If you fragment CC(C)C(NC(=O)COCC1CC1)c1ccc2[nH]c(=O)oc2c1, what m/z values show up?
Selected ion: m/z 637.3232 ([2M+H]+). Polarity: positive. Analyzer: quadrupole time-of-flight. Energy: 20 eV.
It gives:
Peak m/z = 130.0875,190.0862,265.1199,319.1658
RA = 115,266,26,1000
annotation = C6H12NO2+,C11H12NO2+,C13H17N2O4+,C17H23N2O4+
CCS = 255.1
